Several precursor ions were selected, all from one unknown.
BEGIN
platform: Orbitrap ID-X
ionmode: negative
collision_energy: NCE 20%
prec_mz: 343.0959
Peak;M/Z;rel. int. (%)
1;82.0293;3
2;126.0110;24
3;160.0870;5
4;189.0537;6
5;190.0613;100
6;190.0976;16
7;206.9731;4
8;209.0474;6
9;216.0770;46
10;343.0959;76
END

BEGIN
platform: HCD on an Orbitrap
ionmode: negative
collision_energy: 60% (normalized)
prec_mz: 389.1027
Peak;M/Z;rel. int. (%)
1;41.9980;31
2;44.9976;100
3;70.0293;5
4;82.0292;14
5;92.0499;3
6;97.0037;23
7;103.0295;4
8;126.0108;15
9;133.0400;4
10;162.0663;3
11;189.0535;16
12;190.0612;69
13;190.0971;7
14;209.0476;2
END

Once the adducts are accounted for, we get 344.1032 from 343.0959 as [M-H]-, 344.1045 from 389.1027 as [M+HCOO]-.
Formula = C17H17ClN4O2
Fragments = from the [M-H]- precursor, 216.0770 C11H10N3O2-, 190.0613 C9H8N3O2-, 126.0110 C6H5ClN-, 82.0293 C4H4NO-
Smiles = O=C(CN1CCN(c2cccc(Cl)c2)C1=O)NCc1cccnc1
